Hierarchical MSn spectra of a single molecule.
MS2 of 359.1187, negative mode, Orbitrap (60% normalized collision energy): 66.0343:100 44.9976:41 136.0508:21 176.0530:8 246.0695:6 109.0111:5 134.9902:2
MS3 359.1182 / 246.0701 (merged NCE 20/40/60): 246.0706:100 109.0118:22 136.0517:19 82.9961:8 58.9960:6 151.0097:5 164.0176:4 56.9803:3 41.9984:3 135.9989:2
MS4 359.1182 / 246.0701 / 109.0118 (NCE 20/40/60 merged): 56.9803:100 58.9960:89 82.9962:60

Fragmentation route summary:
C17H19N4O3S-, minus C5H7NO2 gives C12H12N3OS-, minus C6H7N3O gives C6H5S-
What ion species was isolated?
[M+HCOO]-
What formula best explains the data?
C16H18N4OS
Which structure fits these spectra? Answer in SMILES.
c1cscc1C(CC(=O)Nc1c(C)n[nH]c1C)n1cccc1
Annotated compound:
EiM08-39301
